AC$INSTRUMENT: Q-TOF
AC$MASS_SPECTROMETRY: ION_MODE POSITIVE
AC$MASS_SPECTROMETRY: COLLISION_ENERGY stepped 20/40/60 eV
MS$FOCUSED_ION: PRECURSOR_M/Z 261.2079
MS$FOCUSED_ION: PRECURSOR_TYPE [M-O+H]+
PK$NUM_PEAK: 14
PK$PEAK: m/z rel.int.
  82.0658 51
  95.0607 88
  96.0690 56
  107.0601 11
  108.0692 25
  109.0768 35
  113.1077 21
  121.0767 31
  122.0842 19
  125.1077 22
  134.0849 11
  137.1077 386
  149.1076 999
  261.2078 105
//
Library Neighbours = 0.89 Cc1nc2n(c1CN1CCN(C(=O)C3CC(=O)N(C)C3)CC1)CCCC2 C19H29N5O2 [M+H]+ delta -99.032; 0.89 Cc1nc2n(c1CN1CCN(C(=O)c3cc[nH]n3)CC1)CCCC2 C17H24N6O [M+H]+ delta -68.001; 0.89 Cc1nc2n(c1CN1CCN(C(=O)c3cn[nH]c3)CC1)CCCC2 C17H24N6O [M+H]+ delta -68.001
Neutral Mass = 276.1950
Formula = C15H24N4O
Fragments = 149.1076 C9H13N2+; 121.0767 C7H9N2+; 109.0768 C6H9N2+; 96.0690 C5H8N2+; 82.0658 C5H8N+
Smiles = CC1CN(c2ccc(C(=O)N(C)C)cn2)CC(C)N1C
